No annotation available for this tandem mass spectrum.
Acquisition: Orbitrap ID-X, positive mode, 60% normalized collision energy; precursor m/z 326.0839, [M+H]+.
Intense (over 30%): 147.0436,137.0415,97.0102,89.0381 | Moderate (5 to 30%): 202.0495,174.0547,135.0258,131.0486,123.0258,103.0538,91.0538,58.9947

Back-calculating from [M+H]+, 326.0839 - 1.0073 yields a neutral mass of 325.0766 Da.
Formula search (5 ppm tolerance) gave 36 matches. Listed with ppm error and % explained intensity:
C8H13F2N7O3S -0.7 ppm, 100%
C18H15NO3S -2.0 ppm, 100%
C11H12FN7O2S +2.8 ppm, 100%
Parsimony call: C18H15NO3S (-2.0 ppm, RDBE 12) beats C8H13F2N7O3S, which covers the fragments equally but needs more heteroatom kinds.
Product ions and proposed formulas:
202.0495 C11H8NO3+, loss of C7H8S
174.0547 C10H8NO2+, loss of C8H8OS
147.0436 C9H7O2+, loss of C9H9NOS
137.0415 C8H9S+, loss of C10H7NO3
135.0258 C8H7S+, loss of C10H9NO3
131.0486 C9H7O+, loss of C9H9NO2S
123.0258 C7H7S+, loss of C11H9NO3
103.0538 C8H7+, loss of C10H9NO3S
97.0102 C5H5S+, loss of C13H11NO3
Here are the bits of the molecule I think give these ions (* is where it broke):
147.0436 *c1cc(=O)c2ccccc2o1
137.0415 *CCC(C*)c1cccs1
135.0258 *CCC(C*)c1cccs1
97.0102 *C(*)c1cccs1
Match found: C18H15NO3S / O=C(c1cc(=O)c2ccccc2o1)N1CCC(c2cccs2)C1
